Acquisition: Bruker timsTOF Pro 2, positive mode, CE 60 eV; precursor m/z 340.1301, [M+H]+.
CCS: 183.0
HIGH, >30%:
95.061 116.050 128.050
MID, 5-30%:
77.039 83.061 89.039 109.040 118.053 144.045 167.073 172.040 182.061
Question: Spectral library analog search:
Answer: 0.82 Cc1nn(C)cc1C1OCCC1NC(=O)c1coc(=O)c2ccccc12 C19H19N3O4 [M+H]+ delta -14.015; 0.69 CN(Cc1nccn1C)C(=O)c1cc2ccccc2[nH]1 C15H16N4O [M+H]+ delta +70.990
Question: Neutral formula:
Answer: C18H17N3O4
Question: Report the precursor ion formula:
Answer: C18H18N3O4+
Question: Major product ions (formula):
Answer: 172.040 C10H6NO2+; 118.053 C7H6N2+; 116.050 C8H6N+; 109.040 C5H5N2O+; 95.061 C5H7N2+
Question: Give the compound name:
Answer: N-[(2S,3S)-2-(1-methyl-1H-pyrazol-5-yl)oxolan-3-yl]-1-oxo-1H-isochromene-4-carboxamide
Question: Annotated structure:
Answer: Cn1nccc1C1OCCC1NC(=O)c1coc(=O)c2ccccc12
